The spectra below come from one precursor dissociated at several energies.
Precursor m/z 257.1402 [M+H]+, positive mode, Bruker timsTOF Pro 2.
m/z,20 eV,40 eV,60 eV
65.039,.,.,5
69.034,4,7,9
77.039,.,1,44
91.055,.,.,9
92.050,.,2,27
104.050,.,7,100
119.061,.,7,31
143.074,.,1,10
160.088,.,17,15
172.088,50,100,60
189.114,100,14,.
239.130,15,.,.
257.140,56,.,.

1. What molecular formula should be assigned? C14H16N4O
2. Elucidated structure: O=C(NCCc1nc(-c2ccccc2)n[nH]1)C1CC1
